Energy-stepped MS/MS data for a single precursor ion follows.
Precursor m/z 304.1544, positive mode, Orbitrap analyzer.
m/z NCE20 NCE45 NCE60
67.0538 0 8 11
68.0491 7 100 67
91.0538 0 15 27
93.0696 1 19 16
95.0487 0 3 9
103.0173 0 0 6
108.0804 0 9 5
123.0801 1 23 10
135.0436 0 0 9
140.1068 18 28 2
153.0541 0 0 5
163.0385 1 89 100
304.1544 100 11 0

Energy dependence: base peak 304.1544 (C17H22NO4+) at low CE -> 163.0385 (C9H7O3+) at high CE.
Q: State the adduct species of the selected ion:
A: [M+H]+
Q: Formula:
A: C17H21NO4
Q: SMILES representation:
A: COC(=O)c1ccc(C(=O)N2C3CCC2CC(OC)C3)cc1
